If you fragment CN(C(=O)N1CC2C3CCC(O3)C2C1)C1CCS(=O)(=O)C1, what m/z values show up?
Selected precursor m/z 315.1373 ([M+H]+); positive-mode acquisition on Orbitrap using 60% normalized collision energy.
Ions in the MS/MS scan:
44.0494 4 C2H6N+
55.0177 3 C3H3O+
55.0540 46 C4H7+
67.0540 30 C5H7+
79.0539 100 C6H7+
81.0696 10 C6H9+
82.0285 4 C4H4NO+
84.0441 5 C4H6NO+
91.0539 3 C7H7+
93.0696 14 C7H9+
95.0489 8 C6H7O+
95.0852 80 C7H11+
105.0696 14 C8H9+
119.0159 11 C4H7O2S+
138.0911 7 C8H12NO+
166.0861 6 C9H12NO2+
